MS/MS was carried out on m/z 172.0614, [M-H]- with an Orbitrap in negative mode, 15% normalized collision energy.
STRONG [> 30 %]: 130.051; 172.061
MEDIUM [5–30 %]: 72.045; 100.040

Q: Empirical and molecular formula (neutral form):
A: C7H11NO4
Q: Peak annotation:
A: 130.051 C5H8NO3-, 100.040 C4H6NO2-, 72.045 C3H6NO-
Q: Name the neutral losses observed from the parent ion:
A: C2H2O (ketene) to 130.051
Q: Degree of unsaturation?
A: 3
Q: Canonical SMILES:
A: CC(=O)N1CC(O)CC1C(=O)O
